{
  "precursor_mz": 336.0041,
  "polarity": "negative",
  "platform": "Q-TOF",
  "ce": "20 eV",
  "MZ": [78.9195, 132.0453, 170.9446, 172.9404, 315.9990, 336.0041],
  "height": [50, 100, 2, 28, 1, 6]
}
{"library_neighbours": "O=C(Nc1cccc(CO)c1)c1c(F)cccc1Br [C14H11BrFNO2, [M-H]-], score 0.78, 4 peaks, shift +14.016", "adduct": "[M-H]-", "formula": "C15H13BrFNO2", "diagnostic_ions": "78.9195 = bromide", "groups": "amide; alcohol; benzene ring; aryl fluoride; aryl bromide", "smiles": "O=C(Nc1ccc(CCO)cc1)c1c(F)cccc1Br"}
